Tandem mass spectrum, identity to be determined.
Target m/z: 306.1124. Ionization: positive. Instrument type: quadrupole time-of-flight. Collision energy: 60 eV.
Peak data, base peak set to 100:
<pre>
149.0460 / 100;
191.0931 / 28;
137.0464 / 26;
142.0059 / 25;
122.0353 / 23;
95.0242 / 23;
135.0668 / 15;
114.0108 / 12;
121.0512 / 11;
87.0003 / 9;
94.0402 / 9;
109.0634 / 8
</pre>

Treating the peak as [M+H]+ leaves a neutral of 306.1124 - 1.0073 = 305.1051 Da.
47 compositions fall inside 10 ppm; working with C14H16ClN5O (+2.6 ppm; RDBE 9).
So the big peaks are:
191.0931 C9H11N4O+, loss of C5H6ClN
149.0460 C6H5N4O+, loss of C8H12ClN
142.0059 C6H5ClNO+, loss of C8H12N4
137.0464 C5H5N4O+, loss of C9H12ClN
135.0668 C6H7N4+, loss of C8H10ClNO
122.0353 C5H4N3O+, loss of C9H13ClN2
121.0512 C5H5N4+, loss of C9H12ClNO
114.0108 C5H5ClN+, loss of C9H12N4O
94.0402 C4H4N3+, loss of C10H13ClN2O
Candidate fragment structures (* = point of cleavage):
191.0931 *C(=O)Nc1cncnc1N1CCCC1
142.0059 *C(=O)c1cc(Cl)cn1C
122.0353 *C(=O)Nc1cncnc1*
114.0108 *c1cc(Cl)cn1C
Hence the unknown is Cn1cc(Cl)cc1C(=O)Nc1cncnc1N1CCCC1, corresponding to C14H16ClN5O.
